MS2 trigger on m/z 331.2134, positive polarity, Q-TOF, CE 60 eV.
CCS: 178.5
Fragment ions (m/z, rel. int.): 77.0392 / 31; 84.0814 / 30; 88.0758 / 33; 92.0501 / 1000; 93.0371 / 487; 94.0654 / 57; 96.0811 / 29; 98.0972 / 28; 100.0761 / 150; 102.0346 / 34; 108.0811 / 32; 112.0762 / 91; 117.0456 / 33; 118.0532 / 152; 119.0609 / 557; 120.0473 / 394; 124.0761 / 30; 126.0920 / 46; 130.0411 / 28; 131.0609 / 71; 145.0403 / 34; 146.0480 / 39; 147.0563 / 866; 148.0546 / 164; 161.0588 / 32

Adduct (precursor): [M+H]+. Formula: C18H26N4O2. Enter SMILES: CCC1CN(C(=O)c2cncnc2C2CC2)CC1N1CCOCC1.
